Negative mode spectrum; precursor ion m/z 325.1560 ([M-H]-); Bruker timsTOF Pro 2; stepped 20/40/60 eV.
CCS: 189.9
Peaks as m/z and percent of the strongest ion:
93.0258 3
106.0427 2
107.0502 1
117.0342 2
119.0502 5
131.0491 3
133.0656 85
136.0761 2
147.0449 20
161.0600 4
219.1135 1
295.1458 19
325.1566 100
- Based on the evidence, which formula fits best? C19H22N2O3
- Composition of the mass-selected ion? C19H21N2O3-
- Report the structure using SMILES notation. CCCOc1cc(CNC(=O)C2COc3ccccc3C2)ccn1
